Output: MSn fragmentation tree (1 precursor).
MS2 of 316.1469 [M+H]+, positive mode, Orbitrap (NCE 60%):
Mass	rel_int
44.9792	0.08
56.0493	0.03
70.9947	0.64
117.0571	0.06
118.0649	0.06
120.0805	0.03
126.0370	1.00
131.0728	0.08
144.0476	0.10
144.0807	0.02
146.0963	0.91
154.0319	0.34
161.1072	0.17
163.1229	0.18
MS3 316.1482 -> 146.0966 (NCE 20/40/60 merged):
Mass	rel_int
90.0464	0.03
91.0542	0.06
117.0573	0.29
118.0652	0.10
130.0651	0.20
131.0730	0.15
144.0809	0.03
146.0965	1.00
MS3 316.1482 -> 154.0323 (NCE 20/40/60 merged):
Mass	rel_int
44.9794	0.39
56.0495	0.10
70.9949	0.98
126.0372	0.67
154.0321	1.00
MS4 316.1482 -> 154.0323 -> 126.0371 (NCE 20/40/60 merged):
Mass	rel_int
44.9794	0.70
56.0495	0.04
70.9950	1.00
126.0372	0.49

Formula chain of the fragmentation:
C17H22N3OS+ -(C7H10N2OS)-> C10H12N+
C17H22N3OS+ -(C10H14N2)-> C7H8NOS+ -(CO)-> C6H8NS+
FORMULA: C17H21N3OS
SMILES: CCc1nc(CC(=O)N2CCC(c3ccccn3)CC2)cs1
